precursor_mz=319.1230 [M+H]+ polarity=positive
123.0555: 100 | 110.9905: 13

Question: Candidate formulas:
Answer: C9H24Cl2N6S (-0.9 ppm), C15H18N4O2S (+2.1 ppm), C9H20F2N4O4S (-5.1 ppm), C12H16F2N4O4 (+5.5 ppm), C8H23N4O5PS (+9.6 ppm); 59 CHNOPSFCl formulas within 10 ppm
Question: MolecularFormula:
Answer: C15H18N4O2S
Question: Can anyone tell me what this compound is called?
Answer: 1-(1,5-dimethyl-1H-pyrazole-4-carbonyl)-4-(thiophene-3-carbonyl)piperazine
Question: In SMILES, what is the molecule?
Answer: Cc1c(C(=O)N2CCN(C(=O)c3ccsc3)CC2)cnn1C
Question: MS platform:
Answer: Bruker timsTOF Pro 2
Question: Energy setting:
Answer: 40 eV
Question: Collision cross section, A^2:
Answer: 176.2
